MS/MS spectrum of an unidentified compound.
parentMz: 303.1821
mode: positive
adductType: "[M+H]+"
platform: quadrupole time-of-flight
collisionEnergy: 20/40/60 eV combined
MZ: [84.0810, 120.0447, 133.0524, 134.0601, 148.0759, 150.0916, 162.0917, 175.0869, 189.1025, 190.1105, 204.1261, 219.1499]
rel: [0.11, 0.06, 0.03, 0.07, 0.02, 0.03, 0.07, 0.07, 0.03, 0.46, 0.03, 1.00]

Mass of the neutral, [M+H]+ basis: 303.1821 - 1.0073 = 302.1748 Da
Of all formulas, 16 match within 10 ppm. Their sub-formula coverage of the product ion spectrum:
C16H22N4O2 +1.8 ppm, 100%
C13H23FN4O3 -2.0 ppm, 8%
C13H26ClF3N2 +3.8 ppm, 8%
C11H23ClN8 +4.6 ppm, 94%
C9H19FN10O +6.9 ppm, 100%
Rather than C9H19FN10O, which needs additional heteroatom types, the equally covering C16H22N4O2 is selected (+1.8 ppm, RDBE 8).
What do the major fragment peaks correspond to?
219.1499 C13H19N2O+, loss of C3H4N2O
204.1261 C12H16N2O+, loss of C4H7N2O
190.1105 C11H14N2O+, loss of C5H9N2O
189.1025 C11H13N2O+, loss of C5H10N2O
175.0869 C10H11N2O+, loss of C6H12N2O
162.0917 C10H12NO+, loss of C6H11N3O
134.0601 C8H8NO+, loss of C8H15N3O
120.0447 C7H6NO+, loss of C9H17N3O
84.0810 C5H10N+, loss of C11H13N3O2
Q: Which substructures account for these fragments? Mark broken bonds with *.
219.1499 *C(C)N1CCN(c2ccccc2OC)CC1
190.1105 *N1CCN(c2ccccc2OC)CC1
189.1025 *N1CCN(c2ccccc2OC)CC1
175.0869 *Oc1ccccc1N1CCN(*)CC1
Identified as COc1ccccc1N1CCN(C(C)c2nnc(C)o2)CC1 (molecular formula C16H22N4O2).
